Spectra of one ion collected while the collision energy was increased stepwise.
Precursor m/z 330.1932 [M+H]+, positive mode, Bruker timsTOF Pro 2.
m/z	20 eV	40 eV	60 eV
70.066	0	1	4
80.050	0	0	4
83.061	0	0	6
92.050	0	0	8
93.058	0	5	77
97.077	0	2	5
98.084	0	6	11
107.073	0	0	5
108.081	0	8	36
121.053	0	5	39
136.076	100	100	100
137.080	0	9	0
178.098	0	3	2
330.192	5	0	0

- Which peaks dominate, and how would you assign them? 136.076 C8H10NO+; 108.081 C7H10N+; 98.084 C5H10N2+; 93.058 C6H7N+
- what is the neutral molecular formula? C17H23N5O2
- Proposed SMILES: O=C(NC1CCC(=O)NC1c1ccnn1C)c1ccn(C)c1CC
- Any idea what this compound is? 2-ethyl-1-methyl-N-[(2R,3R)-2-(1-methyl-1H-pyrazol-5-yl)-6-oxopiperidin-3-yl]-1H-pyrrole-3-carboxamide
